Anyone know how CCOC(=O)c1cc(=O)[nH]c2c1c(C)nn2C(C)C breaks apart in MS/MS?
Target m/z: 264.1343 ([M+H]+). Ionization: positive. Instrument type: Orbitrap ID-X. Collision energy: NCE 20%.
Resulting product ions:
194.0557;15
222.0872;84
236.1027;8
264.1340;100
